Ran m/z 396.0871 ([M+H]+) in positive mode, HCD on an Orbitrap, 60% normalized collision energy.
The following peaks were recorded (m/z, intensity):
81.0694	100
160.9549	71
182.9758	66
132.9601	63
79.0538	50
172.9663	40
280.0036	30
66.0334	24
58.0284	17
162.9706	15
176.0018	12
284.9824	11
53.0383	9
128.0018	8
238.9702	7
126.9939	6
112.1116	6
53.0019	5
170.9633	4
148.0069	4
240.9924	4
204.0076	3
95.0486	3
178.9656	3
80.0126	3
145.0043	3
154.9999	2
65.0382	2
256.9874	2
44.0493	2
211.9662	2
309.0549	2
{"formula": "C18H19Cl2N3O3", "smiles": "C(=O)(c1ccc(Oc2cccc(Cl)c2Cl)nn1)N(C)CC1(O)CCCC1"}
